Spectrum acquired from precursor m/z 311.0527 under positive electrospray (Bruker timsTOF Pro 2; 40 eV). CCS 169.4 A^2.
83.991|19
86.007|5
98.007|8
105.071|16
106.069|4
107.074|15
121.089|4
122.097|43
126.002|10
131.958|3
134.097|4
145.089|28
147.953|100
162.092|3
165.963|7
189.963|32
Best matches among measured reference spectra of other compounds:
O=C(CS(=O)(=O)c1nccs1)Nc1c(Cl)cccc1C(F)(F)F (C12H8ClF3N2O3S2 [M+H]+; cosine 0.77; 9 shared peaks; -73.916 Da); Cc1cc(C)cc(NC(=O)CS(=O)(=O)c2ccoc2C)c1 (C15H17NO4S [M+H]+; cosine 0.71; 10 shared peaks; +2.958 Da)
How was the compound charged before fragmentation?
[M+H]+
MolecularFormula:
C13H14N2O3S2
Deduced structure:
Cc1cc(C)cc(NC(=O)CS(=O)(=O)c2nccs2)c1
